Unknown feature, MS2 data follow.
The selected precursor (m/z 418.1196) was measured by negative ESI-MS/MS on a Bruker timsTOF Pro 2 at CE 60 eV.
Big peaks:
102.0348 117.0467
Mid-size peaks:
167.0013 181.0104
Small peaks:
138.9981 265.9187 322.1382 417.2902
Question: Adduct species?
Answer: [M+HCOO]-
Question: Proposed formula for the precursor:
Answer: C18H20N5O5S-
Question: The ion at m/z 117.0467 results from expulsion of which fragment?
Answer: C11H15N3O5S
Question: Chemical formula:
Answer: C17H19N5O3S
Question: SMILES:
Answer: Cn1cc(C(N)=O)c(C2CCCN(S(=O)(=O)c3ccccc3C#N)C2)n1
